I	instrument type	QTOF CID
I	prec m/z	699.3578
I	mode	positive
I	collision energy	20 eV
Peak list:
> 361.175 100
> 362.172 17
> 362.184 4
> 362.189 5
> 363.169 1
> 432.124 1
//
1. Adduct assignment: [2M+Na]+
2. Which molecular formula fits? C18H22N6O
